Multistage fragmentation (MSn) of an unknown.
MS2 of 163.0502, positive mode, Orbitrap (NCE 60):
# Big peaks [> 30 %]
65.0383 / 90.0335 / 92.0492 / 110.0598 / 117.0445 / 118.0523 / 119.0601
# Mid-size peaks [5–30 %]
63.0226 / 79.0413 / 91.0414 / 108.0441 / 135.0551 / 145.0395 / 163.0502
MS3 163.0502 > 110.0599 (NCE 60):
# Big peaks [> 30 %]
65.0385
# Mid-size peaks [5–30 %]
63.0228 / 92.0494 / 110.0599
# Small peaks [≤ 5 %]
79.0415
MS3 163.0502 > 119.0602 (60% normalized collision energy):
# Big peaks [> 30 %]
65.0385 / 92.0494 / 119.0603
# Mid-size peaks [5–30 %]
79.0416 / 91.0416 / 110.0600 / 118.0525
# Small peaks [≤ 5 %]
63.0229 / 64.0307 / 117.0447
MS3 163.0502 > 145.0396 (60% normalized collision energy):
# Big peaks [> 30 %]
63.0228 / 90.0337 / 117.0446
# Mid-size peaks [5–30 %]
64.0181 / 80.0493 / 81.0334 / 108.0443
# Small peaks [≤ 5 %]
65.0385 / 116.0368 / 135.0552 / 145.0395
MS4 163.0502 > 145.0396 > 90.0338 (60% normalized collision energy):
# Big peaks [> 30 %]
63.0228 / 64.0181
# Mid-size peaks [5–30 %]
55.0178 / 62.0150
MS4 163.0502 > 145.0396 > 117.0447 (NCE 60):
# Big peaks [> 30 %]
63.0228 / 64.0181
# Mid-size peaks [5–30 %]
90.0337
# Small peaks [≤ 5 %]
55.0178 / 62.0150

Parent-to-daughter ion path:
C8H7N2O2+ -(CO2)-> C7H7N2+
C8H7N2O2+ -(H2O)-> C8H5N2O+ -(C2HNO)-> C6H4N+
C8H7N2O2+ -(H2O)-> C8H5N2O+ -(CO)-> C7H5N2+
Question: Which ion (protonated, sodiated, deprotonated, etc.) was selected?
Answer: [M+H]+
Question: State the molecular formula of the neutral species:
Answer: C8H6N2O2
Question: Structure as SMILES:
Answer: O=C(O)c1c[nH]c2ncccc12
